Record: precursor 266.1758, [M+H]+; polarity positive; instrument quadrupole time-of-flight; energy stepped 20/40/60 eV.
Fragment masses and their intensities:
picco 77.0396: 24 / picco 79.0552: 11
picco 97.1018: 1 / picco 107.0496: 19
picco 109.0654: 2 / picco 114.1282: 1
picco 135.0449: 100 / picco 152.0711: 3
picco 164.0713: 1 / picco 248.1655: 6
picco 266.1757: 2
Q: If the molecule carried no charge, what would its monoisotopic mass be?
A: 265.1678
Q: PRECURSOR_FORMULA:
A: C15H24NO3+
Q: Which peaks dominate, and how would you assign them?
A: 248.1655 C15H22NO2+; 135.0449 C8H7O2+; 107.0496 C7H7O+; 79.0552 C6H7+; 77.0396 C6H5+
Q: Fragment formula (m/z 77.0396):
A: C6H5+
Q: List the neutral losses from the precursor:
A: H2O (water) to 248.1655
Q: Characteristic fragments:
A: 77.0396 = phenyl
Q: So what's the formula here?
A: C15H23NO3
Q: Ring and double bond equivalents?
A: 5
Q: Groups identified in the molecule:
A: amide; phenol; alcohol; benzene ring
Q: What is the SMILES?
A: CCC(CC)C(O)CNC(=O)c1ccc(C)c(O)c1
